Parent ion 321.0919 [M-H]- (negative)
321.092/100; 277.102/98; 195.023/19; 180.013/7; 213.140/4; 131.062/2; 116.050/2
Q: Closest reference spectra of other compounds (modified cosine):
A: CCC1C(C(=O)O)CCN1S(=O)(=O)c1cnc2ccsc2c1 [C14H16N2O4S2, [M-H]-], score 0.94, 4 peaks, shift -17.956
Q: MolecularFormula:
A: C15H18N2O4S
Q: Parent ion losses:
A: CO2 (carbon dioxide) to 277.102
Q: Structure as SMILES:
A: Cc1ccc(C#N)cc1S(=O)(=O)N1CCCC1CCC(=O)O
Q: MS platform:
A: Bruker timsTOF Pro 2
Q: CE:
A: 20 eV
Q: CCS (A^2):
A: 174.4
